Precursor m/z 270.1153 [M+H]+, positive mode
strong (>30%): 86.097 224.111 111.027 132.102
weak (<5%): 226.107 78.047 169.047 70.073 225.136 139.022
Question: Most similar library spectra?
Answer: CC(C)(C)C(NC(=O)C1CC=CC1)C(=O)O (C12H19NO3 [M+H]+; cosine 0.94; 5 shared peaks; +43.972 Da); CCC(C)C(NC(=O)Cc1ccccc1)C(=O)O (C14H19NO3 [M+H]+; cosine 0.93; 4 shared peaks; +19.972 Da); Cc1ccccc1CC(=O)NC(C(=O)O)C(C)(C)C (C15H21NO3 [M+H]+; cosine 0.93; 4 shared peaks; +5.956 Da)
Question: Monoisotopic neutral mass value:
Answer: 269.1086
Question: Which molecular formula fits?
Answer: C13H19NO3S
Question: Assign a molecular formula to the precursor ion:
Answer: C13H20NO3S+
Question: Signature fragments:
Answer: 86.097 = leucine/isoleucine immonium
Question: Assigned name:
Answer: (2S,3S)-3-methyl-2-[2-(5-methylthiophen-2-yl)acetamido]pentanoic acid
Question: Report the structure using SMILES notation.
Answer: CCC(C)C(NC(=O)Cc1ccc(C)s1)C(=O)O
Question: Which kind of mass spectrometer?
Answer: Bruker timsTOF Pro 2
Question: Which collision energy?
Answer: 20 eV
Question: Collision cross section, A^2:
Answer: 159.6
